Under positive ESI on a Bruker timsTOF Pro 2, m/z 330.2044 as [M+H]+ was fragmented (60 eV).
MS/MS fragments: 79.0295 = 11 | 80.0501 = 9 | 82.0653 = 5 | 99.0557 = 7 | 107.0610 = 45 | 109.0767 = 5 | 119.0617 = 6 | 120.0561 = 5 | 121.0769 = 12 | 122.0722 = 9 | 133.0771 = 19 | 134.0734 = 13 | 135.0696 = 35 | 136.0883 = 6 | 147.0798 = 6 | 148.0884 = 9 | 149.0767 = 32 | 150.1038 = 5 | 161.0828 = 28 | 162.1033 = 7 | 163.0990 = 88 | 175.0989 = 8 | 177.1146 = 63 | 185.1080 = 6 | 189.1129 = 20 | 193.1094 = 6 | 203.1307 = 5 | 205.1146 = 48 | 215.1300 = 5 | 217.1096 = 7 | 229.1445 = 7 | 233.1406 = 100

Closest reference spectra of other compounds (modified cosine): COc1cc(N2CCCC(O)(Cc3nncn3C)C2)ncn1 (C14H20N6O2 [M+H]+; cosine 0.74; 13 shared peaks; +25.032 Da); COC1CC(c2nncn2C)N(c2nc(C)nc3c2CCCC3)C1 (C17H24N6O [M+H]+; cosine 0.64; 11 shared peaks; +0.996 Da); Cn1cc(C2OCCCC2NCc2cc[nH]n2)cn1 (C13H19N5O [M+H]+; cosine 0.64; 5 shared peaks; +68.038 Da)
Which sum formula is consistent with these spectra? C16H23N7O
Fragment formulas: 233.1406 C12H17N4O+; 177.1146 C9H13N4+; 163.0990 C8H11N4+; 161.0828 C8H9N4+; 107.0610 C6H7N2+
What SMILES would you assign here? Cn1cnnc1CC1(O)CCCN(c2cc(NC3CC3)ncn2)C1
